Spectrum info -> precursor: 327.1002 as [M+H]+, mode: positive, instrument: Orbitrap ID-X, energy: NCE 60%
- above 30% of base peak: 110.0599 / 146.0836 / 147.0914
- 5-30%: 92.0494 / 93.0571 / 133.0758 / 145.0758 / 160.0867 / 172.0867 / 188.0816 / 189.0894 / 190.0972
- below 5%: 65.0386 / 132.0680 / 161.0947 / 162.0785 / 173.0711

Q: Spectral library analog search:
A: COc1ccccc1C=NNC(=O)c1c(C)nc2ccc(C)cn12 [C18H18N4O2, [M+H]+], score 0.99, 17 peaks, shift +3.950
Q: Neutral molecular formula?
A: C17H15ClN4O
Q: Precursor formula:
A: C17H16ClN4O+
Q: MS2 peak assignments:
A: 190.0972 C10H12N3O+; 188.0816 C10H10N3O+; 172.0867 C10H10N3+; 160.0867 C9H10N3+; 147.0914 C9H11N2+; 146.0836 C9H10N2+; 145.0758 C9H9N2+; 133.0758 C8H9N2+
Q: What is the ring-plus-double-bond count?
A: 12
Q: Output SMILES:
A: Cc1ccc2nc(C)c(C(=O)NN=Cc3cccc(Cl)c3)n2c1
